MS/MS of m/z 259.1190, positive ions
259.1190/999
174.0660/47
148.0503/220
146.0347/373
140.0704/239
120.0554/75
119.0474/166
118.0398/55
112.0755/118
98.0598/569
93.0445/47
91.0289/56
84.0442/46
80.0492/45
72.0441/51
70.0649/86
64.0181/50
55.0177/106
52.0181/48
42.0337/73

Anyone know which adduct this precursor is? [M+H]+
Which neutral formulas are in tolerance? C13H14N4O2 (+0.2 ppm), C7H20Cl2N6 (-3.6 ppm), C10H15FN4O3 (-4.2 ppm); 8 CHNOPSFCl formulas within 5 ppm
Elemental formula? C13H14N4O2
Functional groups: amide, morpholine, pyrazole
Structure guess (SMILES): O=C(c1cnn2ccncc12)N1CCOCC12CC2
Instrument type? Orbitrap ID-X, MSn scans merged into one pseudo-MS2
Collision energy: merged NCE 20/30/40/60
